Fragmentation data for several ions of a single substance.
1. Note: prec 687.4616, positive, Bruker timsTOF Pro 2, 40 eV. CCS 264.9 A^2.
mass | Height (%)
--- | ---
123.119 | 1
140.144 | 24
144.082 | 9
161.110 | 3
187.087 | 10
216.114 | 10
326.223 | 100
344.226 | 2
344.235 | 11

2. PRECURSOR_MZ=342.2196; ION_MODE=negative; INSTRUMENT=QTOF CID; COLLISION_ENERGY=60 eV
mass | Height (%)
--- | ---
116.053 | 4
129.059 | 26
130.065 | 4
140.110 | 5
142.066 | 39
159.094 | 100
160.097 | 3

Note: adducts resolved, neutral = 343.2272 from 687.4616 as [2M+H]+, 343.2269 from 342.2196 as [M-H]-.
- State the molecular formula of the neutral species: C20H29N3O2
- Determine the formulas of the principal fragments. from the [2M+H]+ precursor, 344.235 C20H30N3O2+, 326.223 C20H28N3O+, 216.114 C12H14N3O+, 187.087 C11H11N2O+, 140.144 C9H18N+
- Please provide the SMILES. C(NC(=O)NCCc1c[nH]c2ccccc12)C(C)(O)C1CCCCC1
